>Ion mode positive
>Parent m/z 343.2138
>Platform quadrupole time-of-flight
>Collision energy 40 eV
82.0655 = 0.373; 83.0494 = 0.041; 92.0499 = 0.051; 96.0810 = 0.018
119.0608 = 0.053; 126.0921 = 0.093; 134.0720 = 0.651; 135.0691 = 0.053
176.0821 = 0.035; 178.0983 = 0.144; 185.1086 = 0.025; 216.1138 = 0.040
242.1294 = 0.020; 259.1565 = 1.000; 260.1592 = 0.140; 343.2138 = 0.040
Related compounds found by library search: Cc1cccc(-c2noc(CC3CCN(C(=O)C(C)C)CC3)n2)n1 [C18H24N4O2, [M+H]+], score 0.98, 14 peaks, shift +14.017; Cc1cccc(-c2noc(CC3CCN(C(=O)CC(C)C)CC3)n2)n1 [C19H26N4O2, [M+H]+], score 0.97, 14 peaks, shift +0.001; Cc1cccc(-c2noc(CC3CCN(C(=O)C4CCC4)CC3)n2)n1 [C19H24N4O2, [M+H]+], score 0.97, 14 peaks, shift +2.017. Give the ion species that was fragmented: [M+H]+. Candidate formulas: C13H32Cl2N6 (-0.1 ppm), C19H26N4O2 (+2.8 ppm), C18H30O6 (+6.7 ppm); 33 CHNOPSFCl formulas within 10 ppm. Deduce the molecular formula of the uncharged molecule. C19H26N4O2. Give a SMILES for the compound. C1CC(Cc2nc(-c3cccc(C)n3)no2)CCN1C(=O)CCCC.
